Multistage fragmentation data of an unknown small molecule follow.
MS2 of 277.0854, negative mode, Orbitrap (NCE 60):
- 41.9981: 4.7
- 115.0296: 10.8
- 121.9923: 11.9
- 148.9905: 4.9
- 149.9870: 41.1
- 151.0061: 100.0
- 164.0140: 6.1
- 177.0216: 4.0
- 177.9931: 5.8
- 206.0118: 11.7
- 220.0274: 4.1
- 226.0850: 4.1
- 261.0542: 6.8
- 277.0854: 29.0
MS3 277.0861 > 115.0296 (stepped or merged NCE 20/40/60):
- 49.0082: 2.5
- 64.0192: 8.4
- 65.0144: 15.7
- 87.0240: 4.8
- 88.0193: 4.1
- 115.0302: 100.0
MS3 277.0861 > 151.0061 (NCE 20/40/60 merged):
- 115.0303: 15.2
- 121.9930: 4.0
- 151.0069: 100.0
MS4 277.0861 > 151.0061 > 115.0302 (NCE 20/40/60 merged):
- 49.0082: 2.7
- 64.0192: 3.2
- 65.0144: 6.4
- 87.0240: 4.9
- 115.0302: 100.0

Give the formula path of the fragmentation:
C13H14ClN4O- -(C6H11ClN2O)-> C7H3N2-
C13H14ClN4O- -(C6H10N2O)-> C7H4ClN2- -(ClH)-> C7H3N2-
Question: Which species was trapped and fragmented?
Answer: [M-H]-
Question: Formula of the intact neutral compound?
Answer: C13H15ClN4O
Question: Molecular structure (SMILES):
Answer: CN1CCN(C(=O)c2n[nH]c3ccc(Cl)cc23)CC1
